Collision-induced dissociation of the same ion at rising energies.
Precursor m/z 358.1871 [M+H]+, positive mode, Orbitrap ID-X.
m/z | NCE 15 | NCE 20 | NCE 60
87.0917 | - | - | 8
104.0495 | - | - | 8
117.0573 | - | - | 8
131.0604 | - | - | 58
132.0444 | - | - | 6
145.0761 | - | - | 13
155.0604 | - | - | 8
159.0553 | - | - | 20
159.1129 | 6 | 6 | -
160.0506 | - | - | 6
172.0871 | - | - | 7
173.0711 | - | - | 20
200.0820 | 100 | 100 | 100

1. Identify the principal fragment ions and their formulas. 200.0820 C11H10N3O+, 173.0711 C10H9N2O+, 159.0553 C9H7N2O+, 145.0761 C9H9N2+, 131.0604 C8H7N2+
2. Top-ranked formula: C18H23N5O3
3. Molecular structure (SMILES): Cc1ccn(-c2ccccc2NC(=O)N2CCN(C(=O)C(C)O)CC2)n1
